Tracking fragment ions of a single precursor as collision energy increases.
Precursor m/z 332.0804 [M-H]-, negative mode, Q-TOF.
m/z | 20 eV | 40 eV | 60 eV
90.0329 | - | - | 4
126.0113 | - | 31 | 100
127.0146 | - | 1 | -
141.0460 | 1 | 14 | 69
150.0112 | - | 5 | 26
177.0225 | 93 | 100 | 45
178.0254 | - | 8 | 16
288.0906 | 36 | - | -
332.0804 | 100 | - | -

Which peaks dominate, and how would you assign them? 288.0906 C15H15ClN3O-; 177.0225 C9H6ClN2-; 141.0460 C9H5N2-
What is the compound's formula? C16H16ClN3O3
Annotated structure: CC1(C(=O)O)CCN(C(=O)c2ccn(-c3cccc(Cl)c3)n2)C1
